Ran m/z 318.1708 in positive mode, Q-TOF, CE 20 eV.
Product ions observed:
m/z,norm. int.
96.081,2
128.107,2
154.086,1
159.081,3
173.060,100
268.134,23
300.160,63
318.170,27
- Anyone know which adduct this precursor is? [M+H]+
- PRECURSOR_FORMULA: C18H24NO4+
- Identify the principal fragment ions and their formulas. 300.160 C18H22NO3+; 268.134 C17H18NO2+; 173.060 C11H9O2+
- Fragment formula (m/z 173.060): C11H9O2+
- Which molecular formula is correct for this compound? C18H23NO4
- Which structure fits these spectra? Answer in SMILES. COCC1(O)CCN(C(=O)c2oc3c(C)cccc3c2C)CC1
